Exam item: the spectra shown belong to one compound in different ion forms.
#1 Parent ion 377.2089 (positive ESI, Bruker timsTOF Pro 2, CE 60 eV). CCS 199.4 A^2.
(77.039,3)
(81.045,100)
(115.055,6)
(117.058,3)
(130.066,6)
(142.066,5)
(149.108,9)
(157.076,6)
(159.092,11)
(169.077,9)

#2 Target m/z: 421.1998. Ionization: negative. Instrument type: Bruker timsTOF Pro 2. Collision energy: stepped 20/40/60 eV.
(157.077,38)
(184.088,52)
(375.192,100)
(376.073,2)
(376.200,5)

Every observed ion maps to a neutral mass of 376.2016 from 377.2089 as [M+H]+; 376.2016 from 421.1998 as [M+HCOO]-.
Q: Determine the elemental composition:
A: C21H24N6O
Q: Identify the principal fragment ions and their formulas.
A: from the [M+H]+ precursor, 169.077 C11H9N2+, 159.092 C10H11N2+, 149.108 C9H13N2+, 130.066 C9H8N+, 81.045 C4H5N2+
Q: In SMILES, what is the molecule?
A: O=C(NCc1ccn(C2CCCC2)n1)N1Cc2cnn(-c3ccccc3)c2C1
